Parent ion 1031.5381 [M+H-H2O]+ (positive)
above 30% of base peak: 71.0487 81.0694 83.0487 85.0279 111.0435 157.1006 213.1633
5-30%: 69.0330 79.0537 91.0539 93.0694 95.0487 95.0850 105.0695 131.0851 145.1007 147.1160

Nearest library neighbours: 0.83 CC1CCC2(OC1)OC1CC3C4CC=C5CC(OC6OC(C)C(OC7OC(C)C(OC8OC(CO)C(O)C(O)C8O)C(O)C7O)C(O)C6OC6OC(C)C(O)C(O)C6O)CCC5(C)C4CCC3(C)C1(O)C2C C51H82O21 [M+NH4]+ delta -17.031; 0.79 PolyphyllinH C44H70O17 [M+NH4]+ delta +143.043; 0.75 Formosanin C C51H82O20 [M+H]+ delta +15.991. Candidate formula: C51H84O22. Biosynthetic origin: Terpenoids; Steroids; Furostane steroids. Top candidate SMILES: COC1(CCC(C)COC2OC(CO)C(O)C(O)C2O)OC2CC3C4CC=C5CC(OC6OC(CO)C(OC7OC(CO)C(O)C7O)C(OC7OC(C)C(O)C(O)C7O)C6O)CCC5(C)C4CCC3(C)C2C1C. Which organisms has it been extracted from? Paris polyphylla. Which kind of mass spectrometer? Orbitrap ID-X. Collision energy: 60% (normalized).
